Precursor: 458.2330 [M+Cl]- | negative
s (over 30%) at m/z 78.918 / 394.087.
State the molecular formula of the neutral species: C24H33N5O2. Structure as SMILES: Cc1ccc(-c2ccc(N3CCCC(C(=O)NCCCN4CCOCC4)C3)nn2)cc1. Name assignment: 1-[6-(4-METHYLPHENYL)PYRIDAZIN-3-YL]-N-[3-(MORPHOLIN-4-YL)PROPYL]PIPERIDINE-3-CARBOXAMIDE. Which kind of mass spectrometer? Orbitrap ID-X. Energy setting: stepped or merged NCE 15/20/60.
